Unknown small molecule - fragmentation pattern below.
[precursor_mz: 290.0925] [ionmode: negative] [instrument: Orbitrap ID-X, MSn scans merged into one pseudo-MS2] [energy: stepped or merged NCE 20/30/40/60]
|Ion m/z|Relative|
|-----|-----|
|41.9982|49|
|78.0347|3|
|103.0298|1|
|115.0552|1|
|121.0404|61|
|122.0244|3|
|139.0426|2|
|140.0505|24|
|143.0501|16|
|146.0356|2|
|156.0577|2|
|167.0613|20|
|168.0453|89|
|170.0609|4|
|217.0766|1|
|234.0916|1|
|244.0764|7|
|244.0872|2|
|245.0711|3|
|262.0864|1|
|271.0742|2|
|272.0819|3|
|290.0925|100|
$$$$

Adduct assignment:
[M-H]-
Anyone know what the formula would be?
C17H13N3O2
Identify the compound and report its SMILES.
c1cc(C(=O)NN=Cc2c(O)ccc3ccccc23)ccn1
